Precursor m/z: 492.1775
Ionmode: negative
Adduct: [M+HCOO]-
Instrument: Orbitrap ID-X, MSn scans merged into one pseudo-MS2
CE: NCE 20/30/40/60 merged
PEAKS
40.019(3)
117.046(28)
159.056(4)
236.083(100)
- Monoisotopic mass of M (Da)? 447.1794
- Which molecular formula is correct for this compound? C25H25N3O5
- Key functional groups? lactone, amide, methoxy, benzene ring, piperidine, pyrazole
- Structure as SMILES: COc1ccc(OC)c(-c2cc(C(=O)N3CCC4(CC3)OC(=O)c3ccccc34)n(C)n2)c1
